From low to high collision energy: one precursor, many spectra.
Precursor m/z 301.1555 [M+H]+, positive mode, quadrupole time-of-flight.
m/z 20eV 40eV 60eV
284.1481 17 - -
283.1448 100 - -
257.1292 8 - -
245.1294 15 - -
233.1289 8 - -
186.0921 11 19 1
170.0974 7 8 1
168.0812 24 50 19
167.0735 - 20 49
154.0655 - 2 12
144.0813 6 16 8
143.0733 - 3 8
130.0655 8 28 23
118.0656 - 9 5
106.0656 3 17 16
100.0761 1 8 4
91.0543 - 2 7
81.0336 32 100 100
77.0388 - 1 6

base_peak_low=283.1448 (C17H19N2O2+); base_peak_high=81.0336 (C5H5O+)
Formula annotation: C17H20N2O3
Structure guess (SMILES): O=C(CN(Cc1ccco1)c1ccccc1)N1CCOCC1
